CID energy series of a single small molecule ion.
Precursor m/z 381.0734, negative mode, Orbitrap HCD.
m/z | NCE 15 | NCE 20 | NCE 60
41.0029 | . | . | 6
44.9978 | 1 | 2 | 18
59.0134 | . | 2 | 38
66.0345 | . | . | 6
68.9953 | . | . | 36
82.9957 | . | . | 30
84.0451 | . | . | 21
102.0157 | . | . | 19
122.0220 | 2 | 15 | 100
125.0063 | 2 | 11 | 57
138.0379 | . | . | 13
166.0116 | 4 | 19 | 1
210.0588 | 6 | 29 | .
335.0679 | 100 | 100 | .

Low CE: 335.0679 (C13H14F3N2O3S-) most intense. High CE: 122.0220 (C4H3F3N-) most intense.
adduct: [M+HCOO]-
fragments: 335.0679 C13H14F3N2O3S-, 138.0379 C7H8NS-, 125.0063 C6H5OS-, 122.0220 C4H3F3N-, 102.0157 C4H2F2N-, 84.0451 C4H6NO-, 82.9957 C4H3S-, 68.9953 CF3-
formula: C13H15F3N2O3S
smiles: O=C(CC(=O)N1CCOC(c2cccs2)C1)NCC(F)(F)F
